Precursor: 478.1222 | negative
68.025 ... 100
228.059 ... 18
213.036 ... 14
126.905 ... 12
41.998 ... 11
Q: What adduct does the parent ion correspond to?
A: [M+Cl]-
Q: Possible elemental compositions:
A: C23H21N7OS (-0.1 ppm), C12H26FN9O4S2 (-1.2 ppm), C17H32Cl2N3O4P (+4.6 ppm), C17H31ClF5NS2 (+4.8 ppm); 106 CHNOPSFCl formulas within 5 ppm
Q: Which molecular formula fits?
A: C23H21N7OS
Q: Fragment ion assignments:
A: 68.025 C2H2N3-, 41.998 CNO-
Q: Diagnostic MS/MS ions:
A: 41.998 = cyanate
Q: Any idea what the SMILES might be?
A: Cc1nn(C)c2nc(-c3cccs3)cc(C(=O)NCc3ccccc3Cn3cncn3)c12
Q: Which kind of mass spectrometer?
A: Orbitrap ID-X
Q: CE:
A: NCE 60
